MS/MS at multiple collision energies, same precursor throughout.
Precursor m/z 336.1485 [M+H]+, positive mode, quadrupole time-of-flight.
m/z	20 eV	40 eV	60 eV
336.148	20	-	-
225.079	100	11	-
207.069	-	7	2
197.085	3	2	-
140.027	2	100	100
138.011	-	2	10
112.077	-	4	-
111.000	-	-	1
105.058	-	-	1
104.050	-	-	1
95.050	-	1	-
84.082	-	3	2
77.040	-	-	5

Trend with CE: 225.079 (C11H14ClN2O+) dominant early, 140.027 (C7H7ClN+) dominant late.
- Formula: C17H22ClN3O2
- Assigned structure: CN(C(=O)C1CCCC1N)C1CCN(c2ccccc2Cl)C1=O
